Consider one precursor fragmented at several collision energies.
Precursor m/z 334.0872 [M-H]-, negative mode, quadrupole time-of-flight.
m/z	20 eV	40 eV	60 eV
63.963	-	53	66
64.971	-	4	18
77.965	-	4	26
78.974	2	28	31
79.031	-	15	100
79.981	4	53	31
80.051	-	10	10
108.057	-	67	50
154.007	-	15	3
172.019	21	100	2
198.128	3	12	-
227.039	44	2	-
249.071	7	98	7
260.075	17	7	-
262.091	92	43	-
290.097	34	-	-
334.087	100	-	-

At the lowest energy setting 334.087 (C15H16N3O4S-) is the base peak; at the highest, 79.031 (C4H3N2-) is.
Main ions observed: 290.097 C14H16N3O2S-, 227.039 C10H11O4S-, 172.019 C5H6N3O2S-, 154.007 C5H4N3OS-, 108.057 C5H6N3-, 79.981 H2NO2S-, 79.031 C4H3N2-, 78.974 HNO2S-. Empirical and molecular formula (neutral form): C15H17N3O4S. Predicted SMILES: CC(C)c1ccc(C(=O)O)cc1S(=O)(=O)NCc1cccnn1.
